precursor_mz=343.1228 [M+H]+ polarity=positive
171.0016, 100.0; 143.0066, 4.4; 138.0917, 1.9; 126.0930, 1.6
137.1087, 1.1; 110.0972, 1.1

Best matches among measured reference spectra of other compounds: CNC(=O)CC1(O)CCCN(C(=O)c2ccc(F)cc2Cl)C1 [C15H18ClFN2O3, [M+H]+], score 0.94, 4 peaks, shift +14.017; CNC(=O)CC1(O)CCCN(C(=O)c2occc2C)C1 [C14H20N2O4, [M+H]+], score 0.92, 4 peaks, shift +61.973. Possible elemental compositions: C17H24ClO3P (+1.1 ppm), C16H20ClFN2O3 (+2.6 ppm), C14H16F6N2O (-3.4 ppm), C10H21ClFN6O2P (+5.6 ppm), C13H14N10S (+9.2 ppm); 78 CHNOPSFCl formulas within 10 ppm. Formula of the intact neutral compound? C16H20ClFN2O3. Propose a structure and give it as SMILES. CNC(=O)CC1(O)CCCN(C(=O)c2ccc(C)c(Cl)c2F)C1. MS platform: Bruker timsTOF Pro 2. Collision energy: 40 eV. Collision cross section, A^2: 257.8.
